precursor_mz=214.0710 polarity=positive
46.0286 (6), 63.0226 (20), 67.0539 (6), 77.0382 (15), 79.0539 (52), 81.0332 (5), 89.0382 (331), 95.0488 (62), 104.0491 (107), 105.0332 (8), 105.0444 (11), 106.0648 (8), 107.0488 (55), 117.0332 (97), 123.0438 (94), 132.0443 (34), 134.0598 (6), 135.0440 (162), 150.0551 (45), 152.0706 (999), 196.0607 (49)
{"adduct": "[M+H]+", "neutral_mass": "213.0637", "candidate_formulas": "C9H11NO5 (0.0 ppm), C5H7F4N5 (-0.2 ppm), C7H13F2NO2S (+1.0 ppm), C10H15NS2 (-4.1 ppm)", "formula": "C9H11NO5", "fragments": "152.0706 C8H10NO2+; 135.0440 C8H7O2+; 117.0332 C8H5O+; 104.0491 C7H6N+; 89.0382 C7H5+", "class": "Amino acids, peptides, and analogues", "groups": "carboxylic acid; phenol; alcohol; primary amine; benzene ring", "name": "droxidopa", "smiles": "NC(C(=O)O)C(O)c1ccc(O)c(O)c1", "instrument": "Orbitrap ID-X", "collision_energy": "stepped or merged NCE 15/20/60"}
